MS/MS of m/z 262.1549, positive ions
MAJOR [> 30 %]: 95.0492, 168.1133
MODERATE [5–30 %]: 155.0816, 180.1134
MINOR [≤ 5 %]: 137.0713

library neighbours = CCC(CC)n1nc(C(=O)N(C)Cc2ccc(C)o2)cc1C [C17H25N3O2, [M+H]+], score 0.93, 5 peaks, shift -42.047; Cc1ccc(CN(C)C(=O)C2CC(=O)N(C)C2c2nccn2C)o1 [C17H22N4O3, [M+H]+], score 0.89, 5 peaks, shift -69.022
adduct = [M+H]+
candidate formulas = C14H19N3O2 (-0.4 ppm), C9H20ClN7 (+2.9 ppm), C7H19N9S (-3.0 ppm), C9H19F4N3O (+4.6 ppm); 5 CHNOPSFCl formulas within 5 ppm
formula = C14H19N3O2
precursor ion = C14H20N3O2+
fragments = 180.1134 C9H14N3O+; 168.1133 C8H14N3O+; 95.0492 C6H7O+
groups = amide, furan, pyrazole
smiles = Cc1ccc(CN(C)C(=O)c2cc(C(C)C)[nH]n2)o1
instrument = Orbitrap ID-X
collision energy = NCE 20
